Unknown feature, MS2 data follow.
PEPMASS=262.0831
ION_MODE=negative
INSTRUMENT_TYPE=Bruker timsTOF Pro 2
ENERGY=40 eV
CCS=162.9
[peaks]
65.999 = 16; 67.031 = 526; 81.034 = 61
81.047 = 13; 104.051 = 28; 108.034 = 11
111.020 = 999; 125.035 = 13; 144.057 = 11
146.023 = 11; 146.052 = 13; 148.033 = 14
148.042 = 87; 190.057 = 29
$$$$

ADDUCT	[M-H]-
PRECURSOR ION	C12H12N3O4-
FRAGMENTS	111.020 C4H3N2O2-, 81.034 C5H5O-, 67.031 C3H3N2-
FORMULA	C12H13N3O4
GROUPS	carboxylic acid, amide, furan, imidazole
SMILES	Cc1coc(C(=O)NCCn2cnc(C(=O)O)c2)c1
NAME	1-{2-[(4-methylfuran-2-yl)formamido]ethyl}-1H-imidazole-4-carboxylic acid
